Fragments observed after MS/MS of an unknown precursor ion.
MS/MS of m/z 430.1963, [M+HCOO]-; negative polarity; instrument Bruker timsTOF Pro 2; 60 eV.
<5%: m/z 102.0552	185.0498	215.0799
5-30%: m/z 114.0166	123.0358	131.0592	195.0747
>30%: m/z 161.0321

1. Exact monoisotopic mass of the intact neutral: 385.1977
2. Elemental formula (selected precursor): C20H27F3N3O4-
3. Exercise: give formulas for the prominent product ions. 215.0799 C10H10F3N2-; 161.0321 C6H4F3N2-; 123.0358 C6H4FN2-; 102.0552 C4H8NO2-
4. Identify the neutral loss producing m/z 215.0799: C10H17NO4
5. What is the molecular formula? C19H26F3N3O2
6. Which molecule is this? N-{8,8-dimethyl-2-[5-(trifluoromethyl)pyridin-2-yl]-2-azabicyclo[4.2.0]octan-7-yl}-3-methoxypropanamide
7. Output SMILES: C12C(CCCN1c1ccc(C(F)(F)F)cn1)C(NC(=O)CCOC)C2(C)C
